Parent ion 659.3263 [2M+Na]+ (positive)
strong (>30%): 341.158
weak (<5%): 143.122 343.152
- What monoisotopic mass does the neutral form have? 318.1692
- Top-ranked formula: C16H22N4O3
- Ion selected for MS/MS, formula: C32H44N8NaO6+
- Determine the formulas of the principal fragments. 341.158 C16H22N4NaO3+
- Determine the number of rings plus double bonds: 8
- MS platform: Bruker timsTOF Pro 2
- Energy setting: 20 eV
- Collision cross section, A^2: 245.1
